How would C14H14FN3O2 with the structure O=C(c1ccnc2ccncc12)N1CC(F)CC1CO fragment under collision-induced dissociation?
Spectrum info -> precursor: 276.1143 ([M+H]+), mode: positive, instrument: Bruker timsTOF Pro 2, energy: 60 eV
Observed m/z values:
75.0238	11
76.0315	8
77.0391	5
78.0347	11
102.0344	25
103.0421	85
104.0495	22
129.0452	32
130.0531	100
131.0606	52
144.0688	4
159.0558	15
